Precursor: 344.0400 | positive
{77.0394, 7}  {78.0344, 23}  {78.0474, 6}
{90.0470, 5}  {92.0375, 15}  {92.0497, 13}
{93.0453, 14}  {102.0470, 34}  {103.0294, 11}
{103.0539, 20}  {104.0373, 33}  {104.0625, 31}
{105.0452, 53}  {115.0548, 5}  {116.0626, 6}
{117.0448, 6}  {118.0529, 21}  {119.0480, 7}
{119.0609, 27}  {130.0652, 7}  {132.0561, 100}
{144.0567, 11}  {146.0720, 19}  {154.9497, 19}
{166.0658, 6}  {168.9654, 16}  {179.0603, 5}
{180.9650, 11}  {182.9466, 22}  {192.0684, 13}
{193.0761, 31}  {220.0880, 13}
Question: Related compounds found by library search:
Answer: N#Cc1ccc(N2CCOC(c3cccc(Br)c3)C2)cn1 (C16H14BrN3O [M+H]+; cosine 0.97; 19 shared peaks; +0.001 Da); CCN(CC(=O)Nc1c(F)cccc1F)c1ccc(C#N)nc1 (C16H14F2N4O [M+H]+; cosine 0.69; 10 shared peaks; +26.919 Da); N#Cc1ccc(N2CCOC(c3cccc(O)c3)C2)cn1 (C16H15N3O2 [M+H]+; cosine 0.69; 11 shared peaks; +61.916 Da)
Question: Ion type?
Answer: [M+H]+
Question: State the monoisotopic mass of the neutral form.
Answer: 343.0320
Question: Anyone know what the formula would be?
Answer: C16H14BrN3O
Question: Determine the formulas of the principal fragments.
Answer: 132.0561 C7H6N3+; 105.0452 C6H5N2+; 102.0470 C8H6+
Question: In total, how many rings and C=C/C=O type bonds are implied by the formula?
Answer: 11
Question: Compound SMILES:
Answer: N#Cc1ccc(N2CCOC(c3ccccc3Br)C2)cn1
Question: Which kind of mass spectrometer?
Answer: Bruker timsTOF Pro 2
Question: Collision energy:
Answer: 60 eV
Question: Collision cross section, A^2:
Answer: 175.7
